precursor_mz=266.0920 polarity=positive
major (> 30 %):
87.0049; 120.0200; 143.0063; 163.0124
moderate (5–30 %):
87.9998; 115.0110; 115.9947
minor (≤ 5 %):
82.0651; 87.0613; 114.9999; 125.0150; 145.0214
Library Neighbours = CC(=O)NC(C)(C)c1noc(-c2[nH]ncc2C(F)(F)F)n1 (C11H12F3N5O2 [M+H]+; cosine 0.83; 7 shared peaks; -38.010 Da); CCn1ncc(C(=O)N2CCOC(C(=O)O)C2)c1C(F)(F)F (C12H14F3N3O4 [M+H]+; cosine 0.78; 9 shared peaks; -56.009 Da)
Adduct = [M+H]+
Neutral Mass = 265.0838
Candidate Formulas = C12H15ClF3N (+0.8 ppm), C10H11F4N3O (+3.4 ppm), C11H7N9 (+8.6 ppm), C7H12FN5O5 (+9.3 ppm); 23 CHNOPSFCl formulas within 10 ppm
Formula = C10H11F4N3O
Fragments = 163.0124 C5H2F3N2O+; 145.0214 C5H3F2N2O+; 143.0063 C5HF2N2O+; 125.0150 C5H2FN2O+; 120.0200 C5H2N3O+
Groups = amide; piperidine; pyrazole; trifluoromethyl
Smiles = O=C(c1[nH]ncc1C(F)(F)F)N1CCC(F)CC1
Name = 4-fluoro-1-[4-(trifluoromethyl)-1H-pyrazole-5-carbonyl]piperidine
Instrument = Bruker timsTOF Pro 2
Collision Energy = 60 eV
Ccs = 148.2
